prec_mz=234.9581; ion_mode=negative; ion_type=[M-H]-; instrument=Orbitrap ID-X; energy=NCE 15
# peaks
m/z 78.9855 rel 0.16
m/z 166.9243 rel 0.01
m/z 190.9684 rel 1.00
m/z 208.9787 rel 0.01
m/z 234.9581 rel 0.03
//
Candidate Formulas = C9H2Cl2N4 (-1.2 ppm), C6H5ClN2O4S (-2.0 ppm), C6H11Cl2FS2 (-4.0 ppm); 9 CHNOPSFCl formulas within 5 ppm
Formula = C6H5ClN2O4S
Neutral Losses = CO2 (carbon dioxide) to 190.9684
Groups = carboxylic acid, sulfone, pyrimidine, aryl chloride
Smiles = CS(=O)(=O)c1ncc(Cl)c(C(=O)O)n1
